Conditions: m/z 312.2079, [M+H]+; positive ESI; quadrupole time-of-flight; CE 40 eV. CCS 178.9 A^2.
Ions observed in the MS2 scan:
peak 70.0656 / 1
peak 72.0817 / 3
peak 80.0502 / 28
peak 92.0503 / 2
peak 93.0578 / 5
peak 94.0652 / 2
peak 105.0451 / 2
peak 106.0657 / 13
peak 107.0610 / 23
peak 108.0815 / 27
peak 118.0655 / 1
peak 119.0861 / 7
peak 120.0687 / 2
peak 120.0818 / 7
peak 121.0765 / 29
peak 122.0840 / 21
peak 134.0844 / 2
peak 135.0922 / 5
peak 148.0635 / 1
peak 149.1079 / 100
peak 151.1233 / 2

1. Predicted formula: C19H25N3O
2. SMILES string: C(=O)(NCCc1cccc(C)c1)N(C)C(CC)c1ccncc1
